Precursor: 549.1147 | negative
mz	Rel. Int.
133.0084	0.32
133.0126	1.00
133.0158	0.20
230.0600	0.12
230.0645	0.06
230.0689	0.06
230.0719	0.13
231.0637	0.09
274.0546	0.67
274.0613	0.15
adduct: [2M-H]-
formula: C14H13NO3S
precursor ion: C28H25N2O6S2-
fragments: 274.0546 C14H12NO3S-; 230.0645 C13H12NOS-; 133.0126 C8H5S-
name: 1-(1-benzothiophene-2-carbonyl)pyrrolidine-3-carboxylic acid
smiles: OC(=O)C1CCN(C(=O)c2cc3ccccc3s2)C1
instrument: Bruker timsTOF Pro 2
collision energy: 40 eV
ccs: 223.3
